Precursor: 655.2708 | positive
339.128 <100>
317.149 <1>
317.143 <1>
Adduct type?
[2M+Na]+
What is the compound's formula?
C15H19F3N2O2
The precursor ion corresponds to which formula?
C30H38F6N4NaO4+
Which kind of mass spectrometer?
Bruker timsTOF Pro 2
CE:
20/40/60 eV combined
CCS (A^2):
230.5
